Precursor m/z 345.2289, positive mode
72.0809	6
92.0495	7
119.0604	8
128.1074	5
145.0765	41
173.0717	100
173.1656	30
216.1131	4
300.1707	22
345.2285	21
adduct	[M+H]+
neutral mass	344.2212
formula	C19H28N4O2
precursor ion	C19H29N4O2+
fragments	300.1707 C17H22N3O2+, 173.1656 C9H21N2O+, 173.0717 C10H9N2O+, 145.0765 C9H9N2+, 119.0604 C7H7N2+
groups	amide, tertiary amine, pyridine, imidazole
smiles	N(C)(C)CCN(CC1CCCO1)C(=O)Cc1cn2cccc(C)c2n1
instrument	Bruker timsTOF Pro 2
collision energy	stepped 20/40/60 eV
ccs	179.9
